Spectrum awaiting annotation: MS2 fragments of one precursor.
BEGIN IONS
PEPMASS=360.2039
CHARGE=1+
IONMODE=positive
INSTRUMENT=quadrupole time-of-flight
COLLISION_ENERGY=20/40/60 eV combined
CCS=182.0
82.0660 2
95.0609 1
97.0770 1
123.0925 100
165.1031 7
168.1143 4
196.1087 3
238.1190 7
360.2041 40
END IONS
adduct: [M+H]+
neutral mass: 359.1957
precursor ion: C18H26N5O3+
fragments: 238.1190 C11H16N3O3+, 168.1143 C8H14N3O+, 165.1031 C9H13N2O+, 123.0925 C7H11N2+
formula: C18H25N5O3
rdbe: 9
groups: amide, pyrazole
smiles: Cc1n[nH]c(C)c1C(C)CC(=O)N1CC(OCc2nc(C3CC3)no2)C1
name: 1-{3-[(3-cyclopropyl-1,2,4-oxadiazol-5-yl)methoxy]azetidin-1-yl}-3-(3,5-dimethyl-1H-pyrazol-4-yl)butan-1-one
